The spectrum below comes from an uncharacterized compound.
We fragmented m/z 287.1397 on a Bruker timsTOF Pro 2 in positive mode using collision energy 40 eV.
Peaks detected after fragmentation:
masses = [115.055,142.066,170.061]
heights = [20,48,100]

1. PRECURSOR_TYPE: [M+H]+
2. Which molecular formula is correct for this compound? C16H18N2O3
3. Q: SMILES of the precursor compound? CCCN(CC(=O)O)C(=O)c1cccc2ccc(C)nc12
